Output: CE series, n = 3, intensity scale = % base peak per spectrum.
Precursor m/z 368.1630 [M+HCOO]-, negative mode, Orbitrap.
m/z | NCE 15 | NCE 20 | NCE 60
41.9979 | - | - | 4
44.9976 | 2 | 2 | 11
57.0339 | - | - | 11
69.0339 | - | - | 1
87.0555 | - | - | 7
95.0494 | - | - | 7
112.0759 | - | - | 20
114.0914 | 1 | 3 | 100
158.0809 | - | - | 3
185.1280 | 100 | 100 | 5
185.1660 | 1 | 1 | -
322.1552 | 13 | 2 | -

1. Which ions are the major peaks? 114.0914 C6H12NO-, 112.0759 C6H10NO-, 57.0339 C3H5O-, 44.9976 CHO2-
2. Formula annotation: C16H22FN3O3
3. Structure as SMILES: CCNC(=O)NC1CCCC(OC(=O)Nc2ccc(F)cc2)C1
4. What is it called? 3-(3-Ethylureido)cyclohexyl (4-fluorophenyl)carbamate
